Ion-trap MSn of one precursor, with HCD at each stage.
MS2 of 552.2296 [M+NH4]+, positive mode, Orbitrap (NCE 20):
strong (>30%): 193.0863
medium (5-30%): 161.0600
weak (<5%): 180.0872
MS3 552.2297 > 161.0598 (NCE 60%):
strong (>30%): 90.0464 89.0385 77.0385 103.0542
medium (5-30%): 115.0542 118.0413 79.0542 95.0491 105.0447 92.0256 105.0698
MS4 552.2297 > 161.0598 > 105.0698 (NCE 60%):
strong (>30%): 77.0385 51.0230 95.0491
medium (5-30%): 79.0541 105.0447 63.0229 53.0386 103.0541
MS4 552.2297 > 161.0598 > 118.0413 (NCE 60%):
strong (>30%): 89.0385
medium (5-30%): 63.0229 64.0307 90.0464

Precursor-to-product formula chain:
C23H38NO14+ -(C13H29NO12)-> C10H9O2+ -(C2O2)-> C8H9+
C23H38NO14+ -(C13H29NO12)-> C10H9O2+ -(C2H3O)-> C8H6O+
Q: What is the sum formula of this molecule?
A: C23H34O14
Q: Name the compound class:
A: Organooxygen compounds / Carbohydrates and carbohydrate conjugates
Q: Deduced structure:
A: COc1cc(C=CCOC2OC(CO)C(O)C(O)C2O)cc(OC)c1OC1OC(CO)C(O)C(O)C1O
Q: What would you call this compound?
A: Isosyringinoside
